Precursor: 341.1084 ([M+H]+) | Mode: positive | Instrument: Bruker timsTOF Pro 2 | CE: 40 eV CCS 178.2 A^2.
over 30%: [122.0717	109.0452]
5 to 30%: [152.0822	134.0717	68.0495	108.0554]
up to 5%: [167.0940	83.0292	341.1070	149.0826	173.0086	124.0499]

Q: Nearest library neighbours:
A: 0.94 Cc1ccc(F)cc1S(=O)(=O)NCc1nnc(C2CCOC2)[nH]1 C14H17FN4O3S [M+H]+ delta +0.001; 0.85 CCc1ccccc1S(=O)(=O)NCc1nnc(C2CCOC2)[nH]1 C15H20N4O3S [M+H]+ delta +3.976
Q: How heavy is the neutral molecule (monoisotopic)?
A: 340.1005
Q: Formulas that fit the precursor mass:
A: C15H23Cl2FO3 (+0.9 ppm), C14H17FN4O3S (+1.7 ppm), C11H21ClF4N2OS (+3.5 ppm), C13H21FO7S (+5.6 ppm); 90 CHNOPSFCl formulas within 10 ppm
Q: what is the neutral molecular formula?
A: C14H17FN4O3S
Q: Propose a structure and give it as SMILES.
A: Cc1c(F)cccc1S(=O)(=O)NCc1nnc(C2CCOC2)[nH]1
